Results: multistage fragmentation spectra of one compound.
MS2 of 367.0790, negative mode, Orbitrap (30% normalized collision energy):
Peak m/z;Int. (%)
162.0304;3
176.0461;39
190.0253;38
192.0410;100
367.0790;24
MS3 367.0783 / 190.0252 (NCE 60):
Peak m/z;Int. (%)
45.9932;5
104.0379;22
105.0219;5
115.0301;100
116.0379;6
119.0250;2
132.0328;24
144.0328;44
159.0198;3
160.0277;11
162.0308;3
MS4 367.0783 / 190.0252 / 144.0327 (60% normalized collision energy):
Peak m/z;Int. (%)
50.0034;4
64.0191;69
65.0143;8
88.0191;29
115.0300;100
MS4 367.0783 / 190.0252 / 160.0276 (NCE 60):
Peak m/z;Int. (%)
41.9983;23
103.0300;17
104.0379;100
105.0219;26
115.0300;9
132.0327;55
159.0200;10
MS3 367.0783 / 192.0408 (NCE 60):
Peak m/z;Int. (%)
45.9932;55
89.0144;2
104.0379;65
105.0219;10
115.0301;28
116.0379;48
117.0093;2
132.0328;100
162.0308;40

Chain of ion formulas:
C16H11N6O5-, minus C8H7N3O2 gives C8H4N3O3-, minus NO2 gives C8H4N2O-
C16H11N6O5-, minus C8H7N3O2 gives C8H4N3O3-, minus NO gives C8H4N2O2-
C16H11N6O5-, minus C8H5N3O2 gives C8H6N3O3-
Question: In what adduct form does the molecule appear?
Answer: [M-H]-
Question: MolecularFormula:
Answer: C16H12N6O5
Question: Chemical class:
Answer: Organoheterocyclic compounds > Benzimidazoles
Question: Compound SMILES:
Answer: O=[N+]([O-])c1ccc2nc(COCc3nc4ccc([N+](=O)[O-])cc4[nH]3)[nH]c2c1
